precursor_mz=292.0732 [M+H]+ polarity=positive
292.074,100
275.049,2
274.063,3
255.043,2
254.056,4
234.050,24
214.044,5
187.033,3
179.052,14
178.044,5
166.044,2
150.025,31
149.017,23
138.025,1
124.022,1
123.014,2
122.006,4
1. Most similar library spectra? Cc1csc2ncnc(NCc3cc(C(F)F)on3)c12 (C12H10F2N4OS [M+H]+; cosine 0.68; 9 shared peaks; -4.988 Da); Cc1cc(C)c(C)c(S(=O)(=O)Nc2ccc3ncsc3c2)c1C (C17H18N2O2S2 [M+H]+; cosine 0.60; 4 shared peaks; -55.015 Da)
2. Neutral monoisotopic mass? 291.0653
3. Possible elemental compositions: C11H12F3N3OS (+2.1 ppm), C10H11F2N3O5 (-2.6 ppm), C8H19ClNO6P (+7.1 ppm); 52 CHNOPSFCl formulas within 10 ppm
4. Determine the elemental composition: C11H12F3N3OS
5. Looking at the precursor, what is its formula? C11H13F3N3OS+
6. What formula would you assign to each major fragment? 254.056 C11H10F2N3S+, 149.017 C7H5N2S+
7. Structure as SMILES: Cc1csc2ncnc(NCC(C)(O)C(F)(F)F)c12
8. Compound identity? 1,1,1-trifluoro-2-methyl-3-({5-methylthieno[2,3-d]pyrimidin-4-yl}amino)propan-2-ol
9. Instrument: Bruker timsTOF Pro 2
10. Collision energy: 20/40/60 eV combined
